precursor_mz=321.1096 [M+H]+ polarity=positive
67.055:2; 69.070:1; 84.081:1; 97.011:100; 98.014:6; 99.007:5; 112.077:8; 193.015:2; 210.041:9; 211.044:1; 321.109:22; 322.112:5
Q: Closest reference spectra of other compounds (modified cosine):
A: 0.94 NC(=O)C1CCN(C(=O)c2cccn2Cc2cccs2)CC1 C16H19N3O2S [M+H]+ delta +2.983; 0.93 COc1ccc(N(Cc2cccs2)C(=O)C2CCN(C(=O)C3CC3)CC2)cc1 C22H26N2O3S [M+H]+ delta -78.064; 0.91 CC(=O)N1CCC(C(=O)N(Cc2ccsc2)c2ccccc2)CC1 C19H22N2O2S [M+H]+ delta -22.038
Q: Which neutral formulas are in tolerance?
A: C8H22ClFN6S2 (+1.0 ppm), C16H20N2OS2 (+1.9 ppm), C15H25ClOS2 (-3.8 ppm), C9H21FN2O7S (-9.5 ppm); 68 CHNOPSFCl formulas within 10 ppm
Q: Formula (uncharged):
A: C16H20N2OS2
Q: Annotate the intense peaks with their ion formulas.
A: 210.041 C10H12NS2+, 112.077 C6H10NO+, 97.011 C5H5S+
Q: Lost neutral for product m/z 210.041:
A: C6H9NO
Q: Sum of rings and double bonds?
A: 8
Q: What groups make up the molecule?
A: amide, primary amine, thiophene
Q: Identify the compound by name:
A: 3-amino-N,N-bis[(thiophen-2-yl)methyl]cyclopentane-1-carboxamide
Q: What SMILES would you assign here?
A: NC1CCC(C(=O)N(Cc2cccs2)Cc2cccs2)C1
Q: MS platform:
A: Bruker timsTOF Pro 2
Q: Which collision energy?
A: stepped 20/40/60 eV
Q: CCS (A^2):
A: 174.7
